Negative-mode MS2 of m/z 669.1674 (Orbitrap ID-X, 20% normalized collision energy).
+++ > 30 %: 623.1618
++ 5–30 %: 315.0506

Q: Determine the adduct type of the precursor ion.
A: [M+HCOO]-
Q: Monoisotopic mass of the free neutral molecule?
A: 624.1690
Q: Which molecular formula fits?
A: C28H32O16
Q: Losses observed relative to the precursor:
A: CH2O2 (formic acid from the adduct) to 623.1618
Q: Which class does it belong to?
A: Phenylpropanoids and polyketides > Flavonoids > Flavonoid glycosides
Q: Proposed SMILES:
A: COc1cc(-c2oc3cc(O)cc(O)c3c(=O)c2OC2OC(COC3OC(C)C(O)C(O)C3O)C(O)C(O)C2O)ccc1O
Q: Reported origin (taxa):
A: Calendula officinalis, Ginkgo biloba, Artemisia capillaris, Nitraria retusa and others
